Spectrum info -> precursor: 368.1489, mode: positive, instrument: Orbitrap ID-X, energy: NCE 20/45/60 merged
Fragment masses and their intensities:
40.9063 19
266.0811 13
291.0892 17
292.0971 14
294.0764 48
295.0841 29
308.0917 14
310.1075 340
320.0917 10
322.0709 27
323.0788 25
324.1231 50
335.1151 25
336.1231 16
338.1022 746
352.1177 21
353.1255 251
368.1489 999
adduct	[M+H]+
precursor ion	C21H22NO5+
formula	C21H21NO5
rdbe	12
smiles	COc1cc2c(cc1OC)-c1cc3ccc(OC)c(OC)c3c(=O)n1CC2
name	Oxypalmatine
main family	Menispermaceae
